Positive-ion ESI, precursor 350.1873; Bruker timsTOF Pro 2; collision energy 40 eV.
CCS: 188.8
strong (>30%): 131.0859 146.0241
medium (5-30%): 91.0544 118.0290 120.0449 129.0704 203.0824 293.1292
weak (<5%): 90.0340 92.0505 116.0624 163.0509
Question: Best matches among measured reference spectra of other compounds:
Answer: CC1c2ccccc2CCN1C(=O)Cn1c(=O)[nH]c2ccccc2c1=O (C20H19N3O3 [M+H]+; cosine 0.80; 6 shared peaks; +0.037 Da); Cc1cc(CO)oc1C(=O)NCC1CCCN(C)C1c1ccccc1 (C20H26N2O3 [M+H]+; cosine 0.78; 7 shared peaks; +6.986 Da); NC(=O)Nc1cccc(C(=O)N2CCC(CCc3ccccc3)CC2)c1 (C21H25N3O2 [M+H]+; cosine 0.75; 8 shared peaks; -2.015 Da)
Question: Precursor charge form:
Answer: [M+H]+
Question: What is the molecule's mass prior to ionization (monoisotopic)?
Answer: 349.1790
Question: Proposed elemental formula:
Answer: C21H23N3O2
Question: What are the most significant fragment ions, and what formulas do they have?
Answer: 293.1292 C18H17N2O2+, 203.0824 C11H11N2O2+, 146.0241 C8H4NO2+, 131.0859 C10H11+, 129.0704 C10H9+, 120.0449 C7H6NO+, 118.0290 C7H4NO+, 91.0544 C7H7+
Question: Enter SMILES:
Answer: c1ccc(CC2CN(C(=O)c3cccc(NC(=O)NC4CC4)c3)C2)cc1
